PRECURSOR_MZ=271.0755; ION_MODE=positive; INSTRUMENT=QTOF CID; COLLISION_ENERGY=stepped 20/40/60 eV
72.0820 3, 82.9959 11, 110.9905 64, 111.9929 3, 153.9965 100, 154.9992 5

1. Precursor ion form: [M+H]+
2. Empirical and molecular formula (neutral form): C11H14N2O4S
3. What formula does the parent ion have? C11H15N2O4S+
4. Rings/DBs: 6
5. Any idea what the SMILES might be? s1c(C(N)=O)ccc1C(=O)N(CCC)CC(=O)O
